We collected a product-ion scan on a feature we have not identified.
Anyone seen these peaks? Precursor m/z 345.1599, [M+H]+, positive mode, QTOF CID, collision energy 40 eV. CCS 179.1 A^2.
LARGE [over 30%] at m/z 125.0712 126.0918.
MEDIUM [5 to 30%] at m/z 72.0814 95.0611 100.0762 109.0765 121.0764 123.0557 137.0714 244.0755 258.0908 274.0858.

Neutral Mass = 344.1518
Formula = C14H24N4O4S
Rdbe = 5
Groups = tertiary amine, sulfonamide, morpholine, pyrazole
Smiles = CCN1CCOC(CNS(=O)(=O)C2COC2)C1c1ccnn1C
